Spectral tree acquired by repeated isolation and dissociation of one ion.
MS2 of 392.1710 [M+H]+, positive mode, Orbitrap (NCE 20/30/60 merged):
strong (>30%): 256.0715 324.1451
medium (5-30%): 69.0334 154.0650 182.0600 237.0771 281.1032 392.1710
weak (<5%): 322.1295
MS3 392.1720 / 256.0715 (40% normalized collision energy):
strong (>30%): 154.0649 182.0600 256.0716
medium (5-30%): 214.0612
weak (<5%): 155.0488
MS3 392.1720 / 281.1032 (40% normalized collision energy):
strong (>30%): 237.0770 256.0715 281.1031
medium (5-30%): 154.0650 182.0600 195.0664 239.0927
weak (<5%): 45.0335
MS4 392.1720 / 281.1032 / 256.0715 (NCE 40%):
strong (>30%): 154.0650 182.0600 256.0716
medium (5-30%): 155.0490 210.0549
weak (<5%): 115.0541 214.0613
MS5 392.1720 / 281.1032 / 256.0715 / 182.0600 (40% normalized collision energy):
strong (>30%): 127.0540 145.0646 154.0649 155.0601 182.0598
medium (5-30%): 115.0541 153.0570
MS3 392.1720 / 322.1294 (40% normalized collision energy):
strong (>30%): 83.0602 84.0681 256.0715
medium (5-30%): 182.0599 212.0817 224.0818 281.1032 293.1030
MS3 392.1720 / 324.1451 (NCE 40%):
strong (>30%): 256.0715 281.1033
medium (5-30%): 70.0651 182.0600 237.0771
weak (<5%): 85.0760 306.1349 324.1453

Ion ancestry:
C21H22N5O3+, minus C6H9NO gives C15H13N4O2+
C21H22N5O3+, minus C4H6O gives C17H16N5O2+
C21H22N5O3+, minus C4H4O gives C17H18N5O2+
formula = C21H21N5O3
smiles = O=C(c1cc2nc(-c3ccccc3)cc(=O)n2[nH]1)N1CCN(C(=O)C2CC2)CC1
name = 2-(4-cyclopropanecarbonylpiperazine-1-carbonyl)-5-phenyl-4H,7H-pyrazolo[1,5-a]pyrimidin-7-one
